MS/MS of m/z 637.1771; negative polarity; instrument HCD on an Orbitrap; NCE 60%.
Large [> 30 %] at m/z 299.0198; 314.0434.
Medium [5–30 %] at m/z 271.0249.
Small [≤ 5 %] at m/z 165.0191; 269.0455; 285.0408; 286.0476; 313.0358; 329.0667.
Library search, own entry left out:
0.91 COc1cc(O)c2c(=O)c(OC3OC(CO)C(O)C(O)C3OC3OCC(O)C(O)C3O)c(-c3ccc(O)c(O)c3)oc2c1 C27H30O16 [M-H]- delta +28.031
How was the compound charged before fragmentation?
[M-H]-
Monoisotopic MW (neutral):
638.1847
From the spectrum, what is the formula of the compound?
C29H34O16
How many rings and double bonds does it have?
13
Chemical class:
Phenylpropanoids and polyketides > Flavonoids
Compound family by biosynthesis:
Shikimates and Phenylpropanoids; Flavonoids; Flavonols
Structure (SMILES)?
C1(O)C(O)C(C)OC(OCC2OC(Oc3c(-c4ccc(OC)c(O)c4)oc4cc(OC)cc(O)c4c3=O)C(O)C(O)C2O)C1O
Name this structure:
Ombuoside
From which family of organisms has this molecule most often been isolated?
Cucurbitaceae
